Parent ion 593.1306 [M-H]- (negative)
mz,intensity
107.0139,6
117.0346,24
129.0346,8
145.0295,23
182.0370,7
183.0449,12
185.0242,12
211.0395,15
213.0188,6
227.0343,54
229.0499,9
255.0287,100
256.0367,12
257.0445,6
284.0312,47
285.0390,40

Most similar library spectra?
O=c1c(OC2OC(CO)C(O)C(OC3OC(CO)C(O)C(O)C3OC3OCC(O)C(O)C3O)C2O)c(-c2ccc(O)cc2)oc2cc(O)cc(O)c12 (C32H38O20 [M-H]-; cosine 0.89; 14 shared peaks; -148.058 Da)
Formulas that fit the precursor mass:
C30H26O13 (+0.9 ppm), C21H36FO12PS2 (+1.5 ppm), C20H27FN6O12S (-2.2 ppm), C20H24F6N4O10 (-3.0 ppm); 478 CHNOPSFCl formulas within 5 ppm
What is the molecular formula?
C30H26O13
What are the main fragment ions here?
284.0312 C15H8O6-; 255.0287 C14H7O5-; 227.0343 C13H7O4-
Translate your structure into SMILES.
OC1C(COC(=O)C=Cc2ccc(O)cc2)OC(Oc2c(-c3ccc(O)cc3)oc3cc(O)cc(O)c3c2=O)C(O)C1O
Name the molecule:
Tiliroside
Reported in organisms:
Quercus ilex, Phlomoides spectabilis, Pteridium aquilinum, Platanus orientalis, among others
Instrument:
Orbitrap ID-X, MSn scans merged into one pseudo-MS2
Energy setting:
merged NCE 20/40/45/60
